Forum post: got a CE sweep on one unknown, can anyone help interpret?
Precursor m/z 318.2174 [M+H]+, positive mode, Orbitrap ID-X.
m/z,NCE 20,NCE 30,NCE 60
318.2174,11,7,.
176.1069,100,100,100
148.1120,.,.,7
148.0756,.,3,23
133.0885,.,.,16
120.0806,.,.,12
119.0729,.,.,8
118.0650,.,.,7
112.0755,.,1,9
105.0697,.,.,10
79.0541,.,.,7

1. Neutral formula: C18H27N3O2
2. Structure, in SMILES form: CCN(CC)c1ccc(C(=O)N2CCN3CCOCC3C2)cc1
3. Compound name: N,N-diethyl-4-{octahydropyrazino[2,1-c][1,4]oxazine-8-carbonyl}aniline
